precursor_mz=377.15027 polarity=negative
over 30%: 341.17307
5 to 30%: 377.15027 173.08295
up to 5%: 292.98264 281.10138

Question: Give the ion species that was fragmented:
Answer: [M+Cl]-
Question: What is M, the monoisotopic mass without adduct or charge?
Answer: 342.1804
Question: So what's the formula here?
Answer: C17H22N6O2
Question: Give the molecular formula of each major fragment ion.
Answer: 341.17307 C17H21N6O2-, 173.08295 C9H9N4-
Question: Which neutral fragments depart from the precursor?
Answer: ClH (hydrogen chloride) to 341.17307
Question: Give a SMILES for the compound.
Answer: Cc1nc(-c2cccc(NC(=O)NC(C)CN3CCCC3=O)c2)n[nH]1
Question: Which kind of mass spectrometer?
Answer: Orbitrap ID-X
Question: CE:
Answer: NCE 15
